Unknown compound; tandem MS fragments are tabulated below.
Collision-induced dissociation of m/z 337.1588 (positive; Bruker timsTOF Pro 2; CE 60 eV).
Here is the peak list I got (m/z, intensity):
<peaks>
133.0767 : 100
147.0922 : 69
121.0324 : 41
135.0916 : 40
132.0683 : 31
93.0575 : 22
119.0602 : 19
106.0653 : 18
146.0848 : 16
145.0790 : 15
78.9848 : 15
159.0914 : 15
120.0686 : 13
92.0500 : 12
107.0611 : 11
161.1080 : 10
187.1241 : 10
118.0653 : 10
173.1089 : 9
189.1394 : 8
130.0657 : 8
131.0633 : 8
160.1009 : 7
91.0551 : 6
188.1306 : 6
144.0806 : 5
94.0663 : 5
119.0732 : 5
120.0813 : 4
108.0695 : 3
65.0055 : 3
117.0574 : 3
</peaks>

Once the [M+H]+ adduct is accounted for, M = 337.1588 - 1.0073 = 336.1515 Da.
With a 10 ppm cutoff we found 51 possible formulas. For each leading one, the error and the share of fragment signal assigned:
C17H22ClFN4 -0.5 ppm, 97%
C15H18F2N6O +1.5 ppm, 97%
C17H24N2O3S +2.3 ppm, 100%
C15H21FN6S -5.1 ppm, 97%
C17H22ClFN4 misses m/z 78.9848; C17H24N2O3S gets it as CH3O2S+.
Fragment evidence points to C17H24N2O3S; deviation +2.3 ppm, 7 rings plus double bonds.
Fragment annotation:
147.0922 C9H11N2+, loss of C8H14O3S
135.0916 C8H11N2+, loss of C9H14O3S
133.0767 C8H9N2+, loss of C9H16O3S
132.0683 C8H8N2+, loss of C9H17O3S
121.0324 C4H9O2S+, loss of C13H16N2O
Annotation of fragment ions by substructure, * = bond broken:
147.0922 *CN1CCN(*)c2ccccc21
135.0916 *N1CCN(*)c2ccccc21
133.0767 *N1CCN(*)c2ccccc21
132.0683 *N1CCN(*)c2ccccc21
Taken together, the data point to CS(=O)(=O)CCCC(=O)N1CCN(CC2CC2)c2ccccc21 (C17H24N2O3S).
